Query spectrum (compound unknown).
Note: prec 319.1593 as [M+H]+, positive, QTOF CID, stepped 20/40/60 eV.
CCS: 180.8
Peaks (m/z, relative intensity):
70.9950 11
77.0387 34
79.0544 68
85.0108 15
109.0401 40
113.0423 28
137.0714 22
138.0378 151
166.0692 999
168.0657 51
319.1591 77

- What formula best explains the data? C16H22N4OS
- Top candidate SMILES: c12nc(C(C)NC(=O)c3cc(C)nn3CC)sc1CCCC2
